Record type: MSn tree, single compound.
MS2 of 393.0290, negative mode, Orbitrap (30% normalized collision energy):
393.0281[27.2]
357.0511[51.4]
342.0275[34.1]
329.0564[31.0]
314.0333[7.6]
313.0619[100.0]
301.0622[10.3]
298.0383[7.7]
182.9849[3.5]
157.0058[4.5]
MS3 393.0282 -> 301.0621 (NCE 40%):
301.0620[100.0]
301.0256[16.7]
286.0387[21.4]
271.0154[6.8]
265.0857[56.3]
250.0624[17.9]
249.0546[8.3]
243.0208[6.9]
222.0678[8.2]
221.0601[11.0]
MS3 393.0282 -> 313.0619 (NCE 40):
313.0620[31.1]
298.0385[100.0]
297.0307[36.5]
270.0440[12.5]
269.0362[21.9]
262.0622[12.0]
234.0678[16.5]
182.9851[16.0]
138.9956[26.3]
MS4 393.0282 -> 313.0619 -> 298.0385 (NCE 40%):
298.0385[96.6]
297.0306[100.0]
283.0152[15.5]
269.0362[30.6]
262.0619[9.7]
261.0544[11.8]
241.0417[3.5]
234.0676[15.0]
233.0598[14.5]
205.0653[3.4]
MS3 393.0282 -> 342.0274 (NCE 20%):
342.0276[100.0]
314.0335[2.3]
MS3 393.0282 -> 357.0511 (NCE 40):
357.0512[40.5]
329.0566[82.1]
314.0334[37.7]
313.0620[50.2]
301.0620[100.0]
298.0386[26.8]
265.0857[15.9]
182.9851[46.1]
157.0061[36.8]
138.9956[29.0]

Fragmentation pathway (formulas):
C19H15Cl2O5- -(C2HClO2)-> C17H14ClO3-
C19H15Cl2O5- -(CHClO2)-> C18H14ClO3- -(CH3)-> C17H11ClO3-
C19H15Cl2O5- -(CH4Cl)-> C18H11ClO5-
C19H15Cl2O5- -(ClH)-> C19H14ClO5-
Ionized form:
[M-H]-
Elemental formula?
C19H16Cl2O5
Which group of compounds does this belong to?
Depsides and depsidones
SMILES:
CC=C(C)c1c(Cl)c(O)c(C)c2c1Oc1cc(O)c(Cl)c(C)c1C(=O)O2
Compound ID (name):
Ustin II
